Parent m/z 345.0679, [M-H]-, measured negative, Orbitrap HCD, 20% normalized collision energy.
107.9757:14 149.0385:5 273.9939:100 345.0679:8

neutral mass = 346.0754
candidate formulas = C11H21F2N2O2PS2 (+0.5 ppm), C14H19ClN2O4S (-0.7 ppm), C10H18O13 (+1.3 ppm), C12H13ClF2N6O2 (-1.4 ppm), C15H20ClFN2S2 (+3.3 ppm); 57 CHNOPSFCl formulas within 5 ppm
formula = C14H19ClN2O4S
fragments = 273.9939 C10H9ClNO4S-; 149.0385 C4H9N2O2S-
smiles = O=C(O)C(CNS(=O)(=O)N1CCCC1)Cc1ccc(Cl)cc1
